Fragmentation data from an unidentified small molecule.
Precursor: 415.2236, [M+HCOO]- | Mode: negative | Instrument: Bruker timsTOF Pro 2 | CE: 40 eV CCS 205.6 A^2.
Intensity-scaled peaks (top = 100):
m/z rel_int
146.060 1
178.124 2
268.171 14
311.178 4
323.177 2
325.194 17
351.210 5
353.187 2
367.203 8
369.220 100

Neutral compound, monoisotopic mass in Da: 370.2256. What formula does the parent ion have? C23H31N2O5-. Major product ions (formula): 369.220 C22H29N2O3-; 351.210 C22H27N2O2-; 325.194 C20H25N2O2-; 311.178 C19H23N2O2-; 268.171 C18H22NO-. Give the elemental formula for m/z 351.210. C22H27N2O2-. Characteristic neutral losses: CH2O2 (formic acid from the adduct) to 369.220. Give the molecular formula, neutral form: C22H30N2O3. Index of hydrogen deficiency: 9. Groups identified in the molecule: amide; alcohol; benzene ring. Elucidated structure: CC(O)CNC(=O)c1ccc(CNC(=O)C23CC4CC(CC(C4)C2)C3)cc1.
